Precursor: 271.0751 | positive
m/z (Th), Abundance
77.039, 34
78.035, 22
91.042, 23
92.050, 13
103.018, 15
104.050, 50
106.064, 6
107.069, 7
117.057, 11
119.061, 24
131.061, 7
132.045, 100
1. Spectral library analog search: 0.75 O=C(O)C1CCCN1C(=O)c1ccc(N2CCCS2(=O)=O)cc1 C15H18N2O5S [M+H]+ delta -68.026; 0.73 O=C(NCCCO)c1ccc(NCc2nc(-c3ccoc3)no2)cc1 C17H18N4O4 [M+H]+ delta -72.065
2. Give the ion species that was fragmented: [M+H]+
3. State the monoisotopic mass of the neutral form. 270.0674
4. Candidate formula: C11H14N2O4S
5. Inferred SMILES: CONC(=O)c1ccc(N2CCCS2(=O)=O)cc1
6. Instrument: Bruker timsTOF Pro 2
7. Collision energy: 60 eV
8. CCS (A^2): 160.6
